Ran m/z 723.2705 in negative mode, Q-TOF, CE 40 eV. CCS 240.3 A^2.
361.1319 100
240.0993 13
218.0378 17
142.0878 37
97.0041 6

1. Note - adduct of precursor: [2M-H]-
2. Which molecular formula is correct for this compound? C17H19FN4O4
3. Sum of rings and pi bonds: 10
4. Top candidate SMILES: c1c(F)cccc1-c1noc(CNC(=O)N2CCCC(CC(=O)O)C2)n1
